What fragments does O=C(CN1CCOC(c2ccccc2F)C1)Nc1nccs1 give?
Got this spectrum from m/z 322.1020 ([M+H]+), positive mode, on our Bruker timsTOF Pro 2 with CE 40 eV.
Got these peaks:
194.099(100)
164.088(62)
109.046(13)
123.061(10)
136.057(8)
103.055(6)
135.062(5)
148.058(4)
149.064(4)
150.072(4)
135.049(3)
101.018(3)
222.093(3)
147.062(3)
